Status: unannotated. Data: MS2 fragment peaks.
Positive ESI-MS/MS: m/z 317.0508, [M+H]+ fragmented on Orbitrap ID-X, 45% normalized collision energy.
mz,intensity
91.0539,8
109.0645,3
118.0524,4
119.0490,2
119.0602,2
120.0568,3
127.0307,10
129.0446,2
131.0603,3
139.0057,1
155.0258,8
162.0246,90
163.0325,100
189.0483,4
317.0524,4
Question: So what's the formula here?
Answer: C16H13ClN2OS
Question: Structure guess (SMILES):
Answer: Clc1ccc(OCCSc2ncnc3ccccc23)cc1
